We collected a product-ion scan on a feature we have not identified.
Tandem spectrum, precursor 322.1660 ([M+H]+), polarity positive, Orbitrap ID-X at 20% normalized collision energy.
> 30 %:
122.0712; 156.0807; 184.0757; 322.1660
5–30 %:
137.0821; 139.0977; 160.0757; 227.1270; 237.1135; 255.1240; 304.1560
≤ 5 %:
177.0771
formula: C18H19N5O
smiles: O=C(NCCNc1ncccn1)C(c1ccccc1)n1cccc1
